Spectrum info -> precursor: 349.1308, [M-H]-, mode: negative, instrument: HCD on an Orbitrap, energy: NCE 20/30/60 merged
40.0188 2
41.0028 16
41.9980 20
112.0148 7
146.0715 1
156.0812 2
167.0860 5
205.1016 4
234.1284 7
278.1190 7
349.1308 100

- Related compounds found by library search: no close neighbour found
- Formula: C19H18N4O3
- Report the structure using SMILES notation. O=C(NCCC(c1ccccc1)c1ccccc1)c1n[nH]c(=O)[nH]c1=O
